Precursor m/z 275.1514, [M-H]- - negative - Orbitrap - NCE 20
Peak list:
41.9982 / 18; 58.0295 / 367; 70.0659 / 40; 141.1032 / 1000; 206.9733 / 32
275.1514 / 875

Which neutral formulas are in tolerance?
C14H20N4O2 (+0.2 ppm), C9H21ClN8 (+3.3 ppm), C9H20F4N4O (+4.9 ppm); 5 CHNOPSFCl formulas within 5 ppm
Composition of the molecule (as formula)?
C14H20N4O2
Any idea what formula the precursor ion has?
C14H19N4O2-
Equivalents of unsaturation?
7
SMILES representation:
CC(=O)N1CCCN(C(=O)Nc2ccncc2C)CC1
